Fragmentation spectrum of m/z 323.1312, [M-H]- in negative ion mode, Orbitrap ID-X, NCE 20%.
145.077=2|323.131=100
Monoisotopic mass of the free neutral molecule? 324.1386
Chemical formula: C18H17FN4O
Predicted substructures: aniline nitrogen; benzene ring; aryl fluoride
Suggested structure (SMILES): c1(C)c(C)cccc1Nc1nc(=O)c(Cc2ccc(F)cc2)n[nH]1
